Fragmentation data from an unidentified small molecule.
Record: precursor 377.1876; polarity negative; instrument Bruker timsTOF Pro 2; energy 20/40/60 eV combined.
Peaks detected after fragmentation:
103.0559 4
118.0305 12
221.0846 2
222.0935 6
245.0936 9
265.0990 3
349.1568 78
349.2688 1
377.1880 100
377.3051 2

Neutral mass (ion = [M-H]-): 377.1876 + 1.0073 = 378.1949 Da.
Formula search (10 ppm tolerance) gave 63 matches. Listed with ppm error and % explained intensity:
C14H28FN6O3P +1.1 ppm, 98%
C23H26N2O3 +1.4 ppm, 99%
C13H24F2N8O3 +2.5 ppm, 98%
C17H27N6O2P +4.1 ppm, 95%
C16H23FN8O2 +5.5 ppm, 95%
On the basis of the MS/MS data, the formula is C23H26N2O3 (+1.4 ppm; 12 rings and double bonds).
Key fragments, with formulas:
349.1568 C21H21N2O3-, loss of ethylene (C2H4)
265.0990 C16H13N2O2-, loss of C7H12O
245.0936 C13H13N2O3-, loss of C10H12
222.0935 C15H12NO-, loss of C8H13NO2
118.0305 C7H4NO-, loss of C16H21NO2
103.0559 C8H7-, loss of C15H18N2O3
Cleaved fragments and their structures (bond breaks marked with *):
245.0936 *C(=O)Nc1ccc(C(=O)NC2CCOCC2)cc1
Best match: 4-cyclobutyl-N-{4-[(oxan-4-yl)carbamoyl]phenyl}benzamide (C23H26N2O3), SMILES c1cc(C(=O)Nc2ccc(C(=O)NC3CCOCC3)cc2)ccc1C1CCC1
